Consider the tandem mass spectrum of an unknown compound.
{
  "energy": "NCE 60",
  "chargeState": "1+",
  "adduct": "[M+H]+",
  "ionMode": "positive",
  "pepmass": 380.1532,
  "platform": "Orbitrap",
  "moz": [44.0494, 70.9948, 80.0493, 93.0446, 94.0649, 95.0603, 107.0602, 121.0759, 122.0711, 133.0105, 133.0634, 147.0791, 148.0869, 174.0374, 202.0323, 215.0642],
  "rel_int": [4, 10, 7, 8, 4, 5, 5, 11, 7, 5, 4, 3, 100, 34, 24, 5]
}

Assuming [M+H]+, subtracting the adduct gives 380.1532 - 1.0073 = 379.1459 Da for the neutral.
The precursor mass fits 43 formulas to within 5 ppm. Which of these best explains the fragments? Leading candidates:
C15H21F4N5S +1.4 ppm, 88%
C20H21N5OS -2.0 ppm, 100%
C11H21N7O8 +2.0 ppm, 96%
C14H20F3N5O4 -2.2 ppm, 96%
C12H23ClFN9S -2.8 ppm, 83%
Of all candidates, C20H21N5OS explains the product ions best (-2.0 ppm, RDBE 13).
Fragment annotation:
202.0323 C11H8NOS+, loss of C9H14N4
174.0374 C10H8NS+, loss of C10H14N4O
148.0869 C8H10N3+, loss of C12H12N2OS
121.0759 C7H9N2+, loss of C13H13N3OS
93.0446 C5H5N2+, loss of C15H17N3OS
Fragment-to-structure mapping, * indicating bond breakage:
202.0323 *C(=O)c1sc(-c2ccccc2)nc1C
174.0374 *c1sc(-c2ccccc2)nc1C
148.0869 *C1CN(c2ccc(C)nn2)C1
93.0446 *c1ccc(C)nn1
The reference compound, Cc1ccc(N2CC(N(C)C(=O)c3sc(-c4ccccc4)nc3C)C2)nn1, has the formula C20H21N5OS.
